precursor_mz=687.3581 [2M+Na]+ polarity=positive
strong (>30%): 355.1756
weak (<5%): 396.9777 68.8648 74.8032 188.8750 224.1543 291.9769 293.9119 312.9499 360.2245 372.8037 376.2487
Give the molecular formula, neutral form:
C17H24N4O3
Molecular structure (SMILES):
CN1C(=O)COC(C(=O)N2CCC3(CCC3)C2)C1c1cnn(C)c1
Instrument:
Bruker timsTOF Pro 2
CE:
40 eV
CCS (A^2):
267.6
